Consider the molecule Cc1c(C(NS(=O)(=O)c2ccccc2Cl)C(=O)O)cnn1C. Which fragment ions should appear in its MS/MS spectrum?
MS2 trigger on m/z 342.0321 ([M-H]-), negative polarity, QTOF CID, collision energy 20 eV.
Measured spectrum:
strong (>30%): 174.963
medium (5-30%): 111.001 189.973 342.032
weak (<5%): 98.931
CCS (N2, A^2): 169.8
